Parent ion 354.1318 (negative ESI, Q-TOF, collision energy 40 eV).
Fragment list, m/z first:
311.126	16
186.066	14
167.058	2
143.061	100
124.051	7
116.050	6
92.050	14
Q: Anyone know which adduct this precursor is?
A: [M-H]-
Q: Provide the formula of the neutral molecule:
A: C16H17N7O3
Q: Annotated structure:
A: NC(=O)c1cc(C(=O)NCCCc2nc(=O)[nH][nH]2)nn1-c1ccccc1
